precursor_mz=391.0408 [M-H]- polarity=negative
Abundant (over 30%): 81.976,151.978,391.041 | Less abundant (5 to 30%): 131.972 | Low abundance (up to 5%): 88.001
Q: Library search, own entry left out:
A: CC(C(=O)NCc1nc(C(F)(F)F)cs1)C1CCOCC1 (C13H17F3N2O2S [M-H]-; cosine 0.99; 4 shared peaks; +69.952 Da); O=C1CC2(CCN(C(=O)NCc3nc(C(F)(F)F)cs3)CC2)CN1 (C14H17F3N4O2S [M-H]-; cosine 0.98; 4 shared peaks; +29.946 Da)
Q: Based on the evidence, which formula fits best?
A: C15H15F3N2O3S2
Q: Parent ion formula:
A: C15H14F3N2O3S2-
Q: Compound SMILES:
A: CC1(C)Cc2cccc(S(=O)(=O)NCc3nc(C(F)(F)F)cs3)c2O1
Q: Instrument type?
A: Bruker timsTOF Pro 2
Q: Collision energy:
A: 20/40/60 eV combined
Q: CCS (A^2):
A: 182.7
